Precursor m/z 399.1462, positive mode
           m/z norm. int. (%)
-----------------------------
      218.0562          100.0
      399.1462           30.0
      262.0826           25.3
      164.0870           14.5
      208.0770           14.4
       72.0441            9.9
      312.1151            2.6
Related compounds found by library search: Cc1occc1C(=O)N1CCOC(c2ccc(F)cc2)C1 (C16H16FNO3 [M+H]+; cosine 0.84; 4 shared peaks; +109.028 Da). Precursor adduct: [M+H]+. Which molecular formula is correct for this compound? C20H19FN4O4. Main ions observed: 262.0826 C12H12N3O4+, 218.0562 C10H8N3O3+, 208.0770 C11H11FNO2+, 164.0870 C10H11FN+, 72.0441 C3H6NO+. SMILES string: Cn1c(=O)c2cc(C(=O)N3CCOC(c4ccccc4F)C3)cnc2n(C)c1=O. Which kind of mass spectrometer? Orbitrap ID-X. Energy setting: NCE 20.
